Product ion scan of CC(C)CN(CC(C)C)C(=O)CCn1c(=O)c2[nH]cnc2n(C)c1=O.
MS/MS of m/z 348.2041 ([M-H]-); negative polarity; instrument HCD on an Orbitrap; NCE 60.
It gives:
dominant: 122.0359, 165.0418
intermediate: 41.9982, 140.0466, 150.0182
minor: 94.0409
